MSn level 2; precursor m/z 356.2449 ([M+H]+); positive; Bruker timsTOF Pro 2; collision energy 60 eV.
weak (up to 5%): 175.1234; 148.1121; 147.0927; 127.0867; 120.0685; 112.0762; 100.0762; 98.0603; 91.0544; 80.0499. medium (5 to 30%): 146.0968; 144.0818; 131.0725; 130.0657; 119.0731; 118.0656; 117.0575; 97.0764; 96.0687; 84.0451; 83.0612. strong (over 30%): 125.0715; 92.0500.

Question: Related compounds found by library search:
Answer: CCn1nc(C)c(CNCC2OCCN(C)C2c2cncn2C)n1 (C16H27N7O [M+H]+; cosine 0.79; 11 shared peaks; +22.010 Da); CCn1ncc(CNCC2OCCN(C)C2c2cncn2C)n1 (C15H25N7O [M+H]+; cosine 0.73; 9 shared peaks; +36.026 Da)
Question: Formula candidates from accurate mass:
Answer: C20H29N5O (+1.2 ppm), C18H34N3O2P (-3.5 ppm), C19H34ClN3O (-4.0 ppm); 19 CHNOPSFCl formulas within 10 ppm
Question: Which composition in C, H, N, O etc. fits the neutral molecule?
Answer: C20H29N5O
Question: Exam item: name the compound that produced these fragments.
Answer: [cyclobutyl(pyridin-3-yl)methyl]({[(2S,3S)-4-methyl-3-(1-methyl-1H-imidazol-5-yl)morpholin-2-yl]methyl})amine
Question: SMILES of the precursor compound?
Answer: CN1CCOC(CNC(c2cccnc2)C2CCC2)C1c1cncn1C
